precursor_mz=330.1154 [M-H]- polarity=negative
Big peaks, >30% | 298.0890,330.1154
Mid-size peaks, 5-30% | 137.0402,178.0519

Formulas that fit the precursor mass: C12H26ClNO5S (+2.0 ppm), C18H18FNO4 (+2.1 ppm), C10H17N7O6 (-4.1 ppm), C13H19ClFN5O2 (+4.7 ppm); 29 CHNOPSFCl formulas within 5 ppm
Proposed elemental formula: C18H18FNO4
What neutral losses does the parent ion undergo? CH4O (methanol) to 298.0890
Predicted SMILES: COC(=O)c1ccc(C(=O)NCC(OC)c2cccc(F)c2)cc1
MS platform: Orbitrap ID-X
CE: 20% (normalized)
